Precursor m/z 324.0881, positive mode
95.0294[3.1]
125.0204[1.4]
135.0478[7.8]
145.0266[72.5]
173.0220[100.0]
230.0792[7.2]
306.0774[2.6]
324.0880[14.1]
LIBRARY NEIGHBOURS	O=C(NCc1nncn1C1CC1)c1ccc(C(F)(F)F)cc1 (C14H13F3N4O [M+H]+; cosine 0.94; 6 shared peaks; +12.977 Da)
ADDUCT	[M+H]+
CANDIDATE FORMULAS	C13H16F3NO3S (+1.6 ppm), C8H12ClF2N9O (-4.1 ppm), C8H17ClF3N5OS (+4.3 ppm), C15H17NO5S (-5.9 ppm); 67 CHNOPSFCl formulas within 10 ppm
FORMULA	C13H16F3NO3S
FRAGMENTS	230.0792 C11H11F3NO+, 145.0266 C7H4F3+, 135.0478 C5H11O2S+
SMILES	CCS(=O)(=O)CC(C)NC(=O)c1ccc(C(F)(F)F)cc1
INSTRUMENT	Bruker timsTOF Pro 2
COLLISION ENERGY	stepped 20/40/60 eV
CCS	168.7
